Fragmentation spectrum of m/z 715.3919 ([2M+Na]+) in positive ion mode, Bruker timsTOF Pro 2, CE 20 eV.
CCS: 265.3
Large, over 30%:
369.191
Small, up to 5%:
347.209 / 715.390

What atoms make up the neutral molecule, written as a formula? C18H26N4O3. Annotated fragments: 369.191 C18H26N4NaO3+.
